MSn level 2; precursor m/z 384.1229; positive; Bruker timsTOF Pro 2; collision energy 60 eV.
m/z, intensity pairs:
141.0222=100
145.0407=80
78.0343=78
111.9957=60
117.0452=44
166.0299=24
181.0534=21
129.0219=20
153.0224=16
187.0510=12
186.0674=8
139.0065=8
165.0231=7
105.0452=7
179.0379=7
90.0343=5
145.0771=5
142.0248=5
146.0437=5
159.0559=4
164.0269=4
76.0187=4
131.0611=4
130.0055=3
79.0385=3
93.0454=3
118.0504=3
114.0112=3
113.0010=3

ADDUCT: [M+H]+
PRECURSOR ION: C19H19ClN5O2+
FORMULA: C19H18ClN5O2
RDBE: 13
GROUPS: amide, aniline nitrogen, pyridine, pyrrolidine, aryl chloride
SMILES: Cc1onc(-c2ccccn2)c1C(=O)NC1CCN(c2ncccc2Cl)C1
NAME: N-[1-(3-chloropyridin-2-yl)pyrrolidin-3-yl]-5-methyl-3-(pyridin-2-yl)-1,2-oxazole-4-carboxamide
